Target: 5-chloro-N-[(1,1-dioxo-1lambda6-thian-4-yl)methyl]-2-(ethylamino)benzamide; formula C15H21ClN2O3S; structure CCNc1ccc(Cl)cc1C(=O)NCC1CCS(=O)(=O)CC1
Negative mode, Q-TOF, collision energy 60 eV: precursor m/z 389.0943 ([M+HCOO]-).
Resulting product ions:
30-100%: 126.0112 [C6H5ClN-],154.0435 [C8H9ClN-]
5-30%: 63.9620 [O2S-],118.0667 [C8H8N-],152.0256 [C8H7ClN-],179.0383,197.0500
0-5%: 110.9992 [C6H4Cl-],279.1241
Ion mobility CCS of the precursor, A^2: 272.4
